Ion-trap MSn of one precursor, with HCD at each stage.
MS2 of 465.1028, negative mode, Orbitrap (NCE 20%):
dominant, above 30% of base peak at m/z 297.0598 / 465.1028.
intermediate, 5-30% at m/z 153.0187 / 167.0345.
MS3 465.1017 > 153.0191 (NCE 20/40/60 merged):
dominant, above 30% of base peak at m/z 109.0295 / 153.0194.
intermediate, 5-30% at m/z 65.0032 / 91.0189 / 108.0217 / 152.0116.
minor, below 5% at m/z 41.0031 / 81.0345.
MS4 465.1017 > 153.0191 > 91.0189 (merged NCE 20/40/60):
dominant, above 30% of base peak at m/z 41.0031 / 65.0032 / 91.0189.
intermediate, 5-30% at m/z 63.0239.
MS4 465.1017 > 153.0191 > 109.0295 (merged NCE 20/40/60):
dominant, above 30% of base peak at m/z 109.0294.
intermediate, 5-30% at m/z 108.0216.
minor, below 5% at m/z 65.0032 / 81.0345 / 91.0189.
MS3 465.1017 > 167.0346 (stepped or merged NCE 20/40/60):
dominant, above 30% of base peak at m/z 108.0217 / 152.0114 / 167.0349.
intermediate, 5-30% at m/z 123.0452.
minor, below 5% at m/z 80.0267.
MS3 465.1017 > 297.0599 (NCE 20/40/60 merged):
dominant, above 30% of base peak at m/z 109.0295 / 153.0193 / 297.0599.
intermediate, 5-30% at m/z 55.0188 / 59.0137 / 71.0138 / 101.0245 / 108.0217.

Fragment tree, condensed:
C21H21O12- -(C14H16O8)-> C7H5O4- -(CH2O3)-> C6H3O-
C21H21O12- -(C14H16O8)-> C7H5O4- -(CO2)-> C6H5O2-
C21H21O12- -(C13H14O8)-> C8H7O4-
C21H21O12- -(C8H8O4)-> C13H13O8-
1. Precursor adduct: [M-H]-
2. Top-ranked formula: C21H22O12
3. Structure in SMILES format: COc1cc(C(=O)O)ccc1OC1OC(COC(=O)c2ccc(O)c(O)c2)C(O)C(O)C1O
